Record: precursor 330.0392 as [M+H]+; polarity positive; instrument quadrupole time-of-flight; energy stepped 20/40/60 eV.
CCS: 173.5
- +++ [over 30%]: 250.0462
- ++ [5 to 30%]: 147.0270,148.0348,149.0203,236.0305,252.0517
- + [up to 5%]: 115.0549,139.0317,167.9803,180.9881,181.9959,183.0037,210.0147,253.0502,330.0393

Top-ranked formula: C14H16ClNO2S2. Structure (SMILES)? Cc1sc(C(C)(C)S(C)(=O)=O)nc1-c1ccc(Cl)cc1.
